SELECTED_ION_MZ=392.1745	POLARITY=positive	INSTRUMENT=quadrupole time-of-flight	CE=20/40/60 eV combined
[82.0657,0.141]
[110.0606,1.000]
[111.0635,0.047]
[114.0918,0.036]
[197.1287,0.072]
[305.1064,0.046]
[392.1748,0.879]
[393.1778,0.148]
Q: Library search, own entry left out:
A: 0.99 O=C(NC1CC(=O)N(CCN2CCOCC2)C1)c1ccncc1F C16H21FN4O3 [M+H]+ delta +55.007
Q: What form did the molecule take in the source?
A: [M+H]+
Q: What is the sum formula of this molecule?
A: C20H26ClN3O3
Q: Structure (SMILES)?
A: C1CN(CCN2CC(NC(=O)C3(c4cccc(Cl)c4)CC3)CC2=O)CCO1
Q: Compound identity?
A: 1-(3-chlorophenyl)-N-{1-[2-(morpholin-4-yl)ethyl]-5-oxopyrrolidin-3-yl}cyclopropane-1-carboxamide
